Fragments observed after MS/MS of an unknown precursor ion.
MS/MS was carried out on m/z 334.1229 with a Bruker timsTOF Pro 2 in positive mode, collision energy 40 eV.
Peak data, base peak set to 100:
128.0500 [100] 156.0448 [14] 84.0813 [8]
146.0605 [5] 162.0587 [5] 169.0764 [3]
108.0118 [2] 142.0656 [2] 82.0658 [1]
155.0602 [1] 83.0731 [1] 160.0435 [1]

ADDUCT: [M+H]+
FORMULA: C16H19N3O3S
NAME: N-[(1-methanesulfonylpyrrolidin-3-yl)methyl]isoquinoline-3-carboxamide
SMILES: C1C(CNC(=O)c2cc3ccccc3cn2)CCN1S(C)(=O)=O
